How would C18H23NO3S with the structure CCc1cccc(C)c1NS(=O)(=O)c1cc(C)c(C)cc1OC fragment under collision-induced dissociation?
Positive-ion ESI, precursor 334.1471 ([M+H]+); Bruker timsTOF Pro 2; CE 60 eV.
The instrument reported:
strong (>30%): 120.081
medium (5-30%): 77.039 91.055
weak (<5%): 79.054 103.054 105.070 135.105
